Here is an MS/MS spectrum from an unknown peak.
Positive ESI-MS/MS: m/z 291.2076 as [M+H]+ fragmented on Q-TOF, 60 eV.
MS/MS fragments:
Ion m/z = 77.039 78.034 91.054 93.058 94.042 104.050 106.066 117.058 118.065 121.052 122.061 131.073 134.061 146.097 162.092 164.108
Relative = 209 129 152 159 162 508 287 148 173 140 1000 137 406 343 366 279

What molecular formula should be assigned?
C17H26N2O2
Tentative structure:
CCC(C)(C)NC(=O)COc1cccc(N2CCCC2)c1
